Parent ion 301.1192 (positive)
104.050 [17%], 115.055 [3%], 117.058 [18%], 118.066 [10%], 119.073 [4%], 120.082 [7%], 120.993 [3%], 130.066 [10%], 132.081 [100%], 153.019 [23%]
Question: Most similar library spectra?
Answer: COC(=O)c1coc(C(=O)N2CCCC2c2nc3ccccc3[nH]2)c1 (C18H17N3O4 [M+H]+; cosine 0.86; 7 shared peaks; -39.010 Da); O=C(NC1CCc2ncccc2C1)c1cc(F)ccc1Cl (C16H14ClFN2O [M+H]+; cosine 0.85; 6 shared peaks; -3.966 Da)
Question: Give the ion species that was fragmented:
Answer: [M+H]+
Question: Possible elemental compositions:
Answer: C10H22Cl2N4O2 (-0.2 ppm), C14H21O5P (-2.5 ppm), C16H16N2O4 (+3.1 ppm), C14H18F2N2OS (+3.8 ppm); 43 CHNOPSFCl formulas within 10 ppm
Question: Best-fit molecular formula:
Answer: C16H16N2O4
Question: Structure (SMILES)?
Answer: COC(=O)c1coc(C(=O)NCC2(c3ccncc3)CC2)c1
Question: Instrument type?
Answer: Bruker timsTOF Pro 2
Question: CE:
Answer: 40 eV
Question: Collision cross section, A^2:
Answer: 176.0
